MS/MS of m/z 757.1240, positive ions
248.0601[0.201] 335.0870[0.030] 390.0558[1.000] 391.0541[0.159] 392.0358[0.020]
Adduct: [2M+Na]+
Neutral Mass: 367.0660
Formula: C15H17N3O4S2
Instrument: Bruker timsTOF Pro 2
Collision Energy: 40 eV
Ccs: 257.7
